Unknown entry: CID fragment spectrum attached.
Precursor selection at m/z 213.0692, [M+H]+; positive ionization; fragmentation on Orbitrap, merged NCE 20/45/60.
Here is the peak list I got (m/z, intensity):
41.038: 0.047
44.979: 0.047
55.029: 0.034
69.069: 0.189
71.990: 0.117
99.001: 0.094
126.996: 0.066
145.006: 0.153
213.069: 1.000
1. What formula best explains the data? C9H12N2O2S
2. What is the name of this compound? 2-(cyclopentylamino)-1,3-thiazole-4-carboxylic acid
3. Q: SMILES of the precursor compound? O=C(O)c1csc(NC2CCCC2)n1
